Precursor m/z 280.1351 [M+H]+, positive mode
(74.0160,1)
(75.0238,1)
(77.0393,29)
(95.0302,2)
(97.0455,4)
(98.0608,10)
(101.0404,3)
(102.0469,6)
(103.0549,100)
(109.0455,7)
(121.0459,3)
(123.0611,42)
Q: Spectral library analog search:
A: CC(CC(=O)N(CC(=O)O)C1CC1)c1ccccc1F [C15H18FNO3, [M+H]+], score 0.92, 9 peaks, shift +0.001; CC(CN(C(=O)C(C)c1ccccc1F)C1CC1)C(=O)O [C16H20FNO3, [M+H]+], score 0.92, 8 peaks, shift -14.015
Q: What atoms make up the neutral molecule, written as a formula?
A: C15H18FNO3
Q: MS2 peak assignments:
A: 123.0611 C8H8F+, 109.0455 C7H6F+, 102.0469 C8H6+, 98.0608 C5H8NO+, 97.0455 C6H6F+
Q: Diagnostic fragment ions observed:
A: 109.0455 = fluorobenzyl
Q: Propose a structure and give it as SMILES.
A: c1cc(C(C)CC(=O)NC2CC(C(=O)O)C2)ccc1F
Q: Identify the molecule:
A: (1s,3s)-3-[3-(4-fluorophenyl)butanamido]cyclobutane-1-carboxylic acid
Q: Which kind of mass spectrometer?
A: Bruker timsTOF Pro 2
Q: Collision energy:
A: 60 eV
Q: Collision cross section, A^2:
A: 164.7
